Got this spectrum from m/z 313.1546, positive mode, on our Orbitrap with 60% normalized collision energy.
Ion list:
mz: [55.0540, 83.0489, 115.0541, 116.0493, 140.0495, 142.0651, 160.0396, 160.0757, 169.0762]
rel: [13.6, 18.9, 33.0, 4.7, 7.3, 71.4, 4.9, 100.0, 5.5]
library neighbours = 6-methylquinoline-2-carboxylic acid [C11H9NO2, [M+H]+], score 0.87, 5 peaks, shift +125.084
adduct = [M+H]+
formula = C18H20N2O3
precursor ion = C18H21N2O3+
fragments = 169.0762 C11H9N2+; 142.0651 C10H8N+; 140.0495 C10H6N+; 83.0489 C5H7O+; 55.0540 C4H7+
groups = amide; benzene ring; pyridine; morpholine
smiles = c1cccc2c(C)cc(C(=O)N3CCOCC34CCOC4)nc12
